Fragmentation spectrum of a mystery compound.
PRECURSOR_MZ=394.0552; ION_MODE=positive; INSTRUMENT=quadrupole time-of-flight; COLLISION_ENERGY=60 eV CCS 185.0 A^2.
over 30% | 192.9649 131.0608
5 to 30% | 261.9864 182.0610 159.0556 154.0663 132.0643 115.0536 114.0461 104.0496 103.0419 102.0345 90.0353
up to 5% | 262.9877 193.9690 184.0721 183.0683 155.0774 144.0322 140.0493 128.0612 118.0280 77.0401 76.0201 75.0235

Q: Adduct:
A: [M+H]+
Q: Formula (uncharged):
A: C20H16BrN3O
Q: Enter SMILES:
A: n1(C)c(C(=O)N(C)c2cccc(C#N)c2)ccc1-c1ccccc1Br
